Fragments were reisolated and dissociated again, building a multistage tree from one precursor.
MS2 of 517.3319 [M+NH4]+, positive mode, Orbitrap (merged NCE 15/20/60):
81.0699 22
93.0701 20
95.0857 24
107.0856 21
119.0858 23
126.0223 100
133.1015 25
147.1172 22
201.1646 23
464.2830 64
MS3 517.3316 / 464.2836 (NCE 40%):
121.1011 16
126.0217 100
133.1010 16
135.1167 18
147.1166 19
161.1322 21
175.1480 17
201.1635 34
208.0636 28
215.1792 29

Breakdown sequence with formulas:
C26H49N2O6S+, minus H7NO2 gives C26H42NO4S+
Q: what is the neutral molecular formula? C26H45NO6S. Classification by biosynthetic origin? Terpenoids; Steroids. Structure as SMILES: CC(CCC(=O)NCCS(=O)(=O)O)C1CCC2C3C(O)CC4CC(O)CCC4(C)C3CCC12C. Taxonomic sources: Homo sapiens.
